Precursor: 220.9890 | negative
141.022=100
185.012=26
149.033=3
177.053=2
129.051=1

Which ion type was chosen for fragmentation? [M+Cl]-. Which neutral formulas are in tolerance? C7H7ClN2O2 (0.0 ppm), C6H7N2O3P (+0.9 ppm), C5H3FN4O3 (+3.7 ppm). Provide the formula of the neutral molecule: C7H7ClN2O2. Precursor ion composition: C7H7Cl2N2O2-. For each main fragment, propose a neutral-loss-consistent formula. 185.012 C7H6ClN2O2-, 141.022 C6H6ClN2-. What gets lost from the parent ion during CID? ClH (hydrogen chloride) to 185.012. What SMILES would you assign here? O=C(O)c1n[nH]c(C2CC2)c1Cl. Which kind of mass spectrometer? Orbitrap ID-X. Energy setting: 20% (normalized).
